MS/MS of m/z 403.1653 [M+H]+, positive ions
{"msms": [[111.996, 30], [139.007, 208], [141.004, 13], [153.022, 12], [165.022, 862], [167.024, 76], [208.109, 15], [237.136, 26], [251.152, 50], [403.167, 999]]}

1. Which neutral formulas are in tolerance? C19H23ClN6O2 (+2.3 ppm), C25H18N6 (-3.2 ppm), C14H28FN2O8P (+3.2 ppm), C22H27FN2S2 (-4.8 ppm); 134 CHNOPSFCl formulas within 10 ppm
2. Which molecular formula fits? C19H23ClN6O2
3. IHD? 11
4. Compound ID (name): N-{3-[1-({6-chloroimidazo[1,2-a]pyridin-2-yl}methyl)piperidin-3-yl]-1H-pyrazol-4-yl}-2-methoxyacetamide
5. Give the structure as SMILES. COCC(=O)Nc1c[nH]nc1C1CCCN(Cc2cn3cc(Cl)ccc3n2)C1
6. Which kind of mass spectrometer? Bruker timsTOF Pro 2
7. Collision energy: stepped 20/40/60 eV
8. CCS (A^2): 199.8
